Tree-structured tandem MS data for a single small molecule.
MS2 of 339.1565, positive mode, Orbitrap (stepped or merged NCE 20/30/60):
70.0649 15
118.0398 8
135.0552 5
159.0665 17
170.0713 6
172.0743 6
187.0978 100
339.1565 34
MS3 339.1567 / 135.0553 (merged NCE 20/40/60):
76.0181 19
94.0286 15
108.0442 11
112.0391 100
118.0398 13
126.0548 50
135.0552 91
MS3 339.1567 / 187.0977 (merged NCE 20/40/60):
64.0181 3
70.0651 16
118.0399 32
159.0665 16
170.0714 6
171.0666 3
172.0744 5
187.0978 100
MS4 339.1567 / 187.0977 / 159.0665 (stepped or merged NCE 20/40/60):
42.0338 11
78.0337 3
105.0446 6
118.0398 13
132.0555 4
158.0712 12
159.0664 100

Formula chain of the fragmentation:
C17H19N6O2+, minus C10H12N4O gives C7H7N2O+
C17H19N6O2+, minus C7H8N2O2 gives C10H11N4+, minus C2H4 gives C8H7N4+
1. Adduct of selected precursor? [M+H]+
2. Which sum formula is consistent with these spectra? C17H18N6O2
3. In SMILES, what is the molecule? c1cc2c(N3CCC(Oc4ccnc(C(=O)NC)c4)C3)ncnc2[nH]1
